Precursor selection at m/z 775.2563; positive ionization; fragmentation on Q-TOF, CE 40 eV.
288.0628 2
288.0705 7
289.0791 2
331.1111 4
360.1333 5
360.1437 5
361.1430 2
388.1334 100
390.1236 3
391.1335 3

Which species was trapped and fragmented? [2M+H]+
What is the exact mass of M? 387.1253
What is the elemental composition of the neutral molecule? C19H21N3O4S
Substructure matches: amide, lactam, aniline nitrogen, sulfonamide, benzene ring, piperazine
Elucidated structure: O=S(=O)(Nc1ccc(C(=O)N2CCNC(=O)C2)cc1)c1cc(C)ccc1C
Identify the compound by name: 2,5-dimethyl-N-[4-(3-oxopiperazine-1-carbonyl)phenyl]benzene-1-sulfonamide
